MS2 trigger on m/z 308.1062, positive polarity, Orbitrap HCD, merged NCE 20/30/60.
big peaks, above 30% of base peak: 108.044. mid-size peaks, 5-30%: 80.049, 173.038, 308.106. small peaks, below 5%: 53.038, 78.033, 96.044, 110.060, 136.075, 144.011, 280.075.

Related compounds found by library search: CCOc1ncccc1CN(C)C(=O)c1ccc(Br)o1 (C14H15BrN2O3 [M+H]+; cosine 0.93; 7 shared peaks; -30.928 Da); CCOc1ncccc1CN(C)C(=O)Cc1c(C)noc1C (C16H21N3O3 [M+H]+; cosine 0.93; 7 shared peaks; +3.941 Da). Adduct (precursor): [M+H]+. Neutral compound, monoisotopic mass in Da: 307.0991. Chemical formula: C14H17N3O3S. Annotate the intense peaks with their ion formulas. 173.038 C6H9N2O2S+, 108.044 C6H6NO+, 80.049 C5H6N+. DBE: 8. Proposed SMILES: CCOc1ncccc1CN(C)S(=O)(=O)c1cccnc1. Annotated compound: N-[(2-ETHOXYPYRIDIN-3-YL)METHYL]-N-METHYLPYRIDINE-3-SULFONAMIDE.
